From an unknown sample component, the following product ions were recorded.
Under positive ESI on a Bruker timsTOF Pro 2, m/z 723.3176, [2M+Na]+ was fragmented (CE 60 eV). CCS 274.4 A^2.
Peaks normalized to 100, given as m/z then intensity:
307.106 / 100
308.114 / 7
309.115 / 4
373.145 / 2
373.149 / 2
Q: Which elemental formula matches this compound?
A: C21H22N2O3
Q: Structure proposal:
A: COc1cc(C)ccc1Oc1ccc(NC(=O)C2CC3C=CC2C3)cn1
